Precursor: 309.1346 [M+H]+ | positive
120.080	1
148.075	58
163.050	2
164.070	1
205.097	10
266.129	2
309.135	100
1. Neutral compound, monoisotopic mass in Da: 308.1273
2. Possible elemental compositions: C17H16N4O2 (0.0 ppm), C9H20N6O4S (+2.1 ppm), C10H16N10S (-2.2 ppm); 19 CHNOPSFCl formulas within 5 ppm
3. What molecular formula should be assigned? C17H16N4O2
4. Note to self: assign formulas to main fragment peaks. 148.075 C9H10NO+
5. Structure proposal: CN(C)c1cccc(C(=O)Nc2cc(-c3cccnc3)no2)c1
6. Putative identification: 3-(DIMETHYLAMINO)-N-[3-(PYRIDIN-3-YL)-1,2-OXAZOL-5-YL]BENZAMIDE
7. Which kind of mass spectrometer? Orbitrap ID-X
8. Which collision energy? NCE 20%
